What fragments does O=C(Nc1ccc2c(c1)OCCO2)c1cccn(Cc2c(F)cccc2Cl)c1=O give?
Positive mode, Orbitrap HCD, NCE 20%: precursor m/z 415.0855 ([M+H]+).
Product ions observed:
+++ [> 30 %]:
282.0327 415.0853
++ [5–30 %]:
264.0222 397.0747
